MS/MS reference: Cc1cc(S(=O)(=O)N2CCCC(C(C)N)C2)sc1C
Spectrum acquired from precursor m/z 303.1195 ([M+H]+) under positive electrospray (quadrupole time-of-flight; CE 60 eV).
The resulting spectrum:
Mass|intensity|annotation
65.0390|15|C5H5+
67.0545|59|C5H7+
70.9954|4|
77.0389|11|
78.0463|9|C6H6+
96.0813|12|C6H10N+
97.0109|4|C5H5S+
99.0270|100|C5H7S+
111.0269|24|C6H7S+
127.0219|56|
174.9879|6|C6H7O2S2+
